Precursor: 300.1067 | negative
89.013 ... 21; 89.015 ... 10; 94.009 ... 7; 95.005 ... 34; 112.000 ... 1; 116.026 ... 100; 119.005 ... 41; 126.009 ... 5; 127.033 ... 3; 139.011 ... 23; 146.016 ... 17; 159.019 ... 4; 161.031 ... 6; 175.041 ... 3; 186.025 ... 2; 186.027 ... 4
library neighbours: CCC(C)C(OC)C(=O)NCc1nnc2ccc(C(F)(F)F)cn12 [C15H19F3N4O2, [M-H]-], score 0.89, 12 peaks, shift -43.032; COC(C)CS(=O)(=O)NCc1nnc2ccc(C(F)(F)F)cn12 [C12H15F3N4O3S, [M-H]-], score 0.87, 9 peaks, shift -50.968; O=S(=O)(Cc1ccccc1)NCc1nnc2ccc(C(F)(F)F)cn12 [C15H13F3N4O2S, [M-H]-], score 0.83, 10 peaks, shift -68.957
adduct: [M-H]-
neutral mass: 301.1150
formula: C12H14F3N5O
fragments: 186.027 C7H3F3N3-, 146.016 C7HFN3-, 116.026 C6H2N3-
groups: urea, pyridine, trifluoromethyl
smiles: CC(C)NC(=O)NCc1nnc2ccc(C(F)(F)F)cn12
instrument: Bruker timsTOF Pro 2
collision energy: 60 eV
ccs: 162.6
